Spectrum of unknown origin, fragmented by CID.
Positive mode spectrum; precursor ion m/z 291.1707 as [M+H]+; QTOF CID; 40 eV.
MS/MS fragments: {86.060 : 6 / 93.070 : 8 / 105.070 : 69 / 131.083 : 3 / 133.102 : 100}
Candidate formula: C16H22N2O3
SMILES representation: Cc1ccc(C(C)(C)C(=O)N2CCOC(C(N)=O)C2)cc1
